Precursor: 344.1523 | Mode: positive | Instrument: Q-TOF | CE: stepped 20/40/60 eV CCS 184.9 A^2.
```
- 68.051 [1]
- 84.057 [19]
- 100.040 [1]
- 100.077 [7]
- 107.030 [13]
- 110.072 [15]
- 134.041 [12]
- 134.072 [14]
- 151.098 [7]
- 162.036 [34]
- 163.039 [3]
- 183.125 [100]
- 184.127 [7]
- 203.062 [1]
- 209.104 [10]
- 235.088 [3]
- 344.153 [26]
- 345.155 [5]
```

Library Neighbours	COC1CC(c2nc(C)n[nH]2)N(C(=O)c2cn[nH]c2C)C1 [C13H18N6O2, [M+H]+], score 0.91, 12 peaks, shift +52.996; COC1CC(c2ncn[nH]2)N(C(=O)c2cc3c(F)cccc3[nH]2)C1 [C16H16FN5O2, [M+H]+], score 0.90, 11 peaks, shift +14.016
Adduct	[M+H]+
Neutral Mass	343.1445
Candidate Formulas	C18H22N3O2P (+0.2 ppm), C17H18FN5O2 (+1.7 ppm), C14H22FN5O2S (-8.2 ppm); 49 CHNOPSFCl formulas within 10 ppm
Formula	C17H18FN5O2
Smiles	COC1CC(c2nc(C)n[nH]2)N(C(=O)c2cc3cc(F)ccc3[nH]2)C1
